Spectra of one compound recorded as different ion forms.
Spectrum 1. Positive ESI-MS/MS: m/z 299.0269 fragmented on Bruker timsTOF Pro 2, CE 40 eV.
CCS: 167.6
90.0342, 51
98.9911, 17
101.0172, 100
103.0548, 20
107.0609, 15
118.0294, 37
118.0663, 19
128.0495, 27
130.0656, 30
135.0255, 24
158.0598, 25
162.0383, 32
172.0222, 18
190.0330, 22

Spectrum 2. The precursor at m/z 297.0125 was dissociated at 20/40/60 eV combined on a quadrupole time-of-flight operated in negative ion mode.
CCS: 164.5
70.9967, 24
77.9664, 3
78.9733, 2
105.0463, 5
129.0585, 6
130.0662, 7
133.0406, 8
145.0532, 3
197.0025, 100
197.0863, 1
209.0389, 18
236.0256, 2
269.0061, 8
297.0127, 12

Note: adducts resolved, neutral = 298.0196 from 299.0269 as [M+H]+; 298.0198 from 297.0125 as [M-H]-.
Formula	C10H10N4O3S2
Fragments	from the [M+H]+ precursor, 118.0294 C7H4NO+, 101.0172 C3H5N2S+, 90.0342 C6H4N+
Smiles	Cc1nnsc1C(=O)Nc1ccc(S(N)(=O)=O)cc1
